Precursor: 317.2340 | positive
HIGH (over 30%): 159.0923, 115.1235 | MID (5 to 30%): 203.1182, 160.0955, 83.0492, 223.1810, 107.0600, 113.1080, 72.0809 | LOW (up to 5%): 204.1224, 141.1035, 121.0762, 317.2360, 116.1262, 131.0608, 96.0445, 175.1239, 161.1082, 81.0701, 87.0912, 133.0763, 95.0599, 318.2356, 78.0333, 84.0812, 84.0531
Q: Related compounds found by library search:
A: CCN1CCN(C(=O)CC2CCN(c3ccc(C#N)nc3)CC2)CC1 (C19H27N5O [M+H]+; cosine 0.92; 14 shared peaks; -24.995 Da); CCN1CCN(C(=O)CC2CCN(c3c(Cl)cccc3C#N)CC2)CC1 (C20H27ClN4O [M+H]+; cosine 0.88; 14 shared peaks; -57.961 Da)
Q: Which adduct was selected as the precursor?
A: [M+H]+
Q: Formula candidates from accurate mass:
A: C18H28N4O (+1.3 ppm), C16H33N2O2P (-3.9 ppm), C17H33ClN2O (-4.5 ppm), C11H25FN10 (+6.2 ppm), C18H33FOS (+9.8 ppm); 11 CHNOPSFCl formulas within 10 ppm
Q: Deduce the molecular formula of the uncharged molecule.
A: C18H28N4O
Q: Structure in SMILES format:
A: CCN1CCN(C(=O)CC2CCN(c3ccccn3)CC2)CC1
Q: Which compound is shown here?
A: 1-(4-ethylpiperazin-1-yl)-2-[1-(pyridin-2-yl)piperidin-4-yl]ethan-1-one
Q: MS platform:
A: Bruker timsTOF Pro 2
Q: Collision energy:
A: 40 eV
Q: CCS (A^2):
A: 177.5
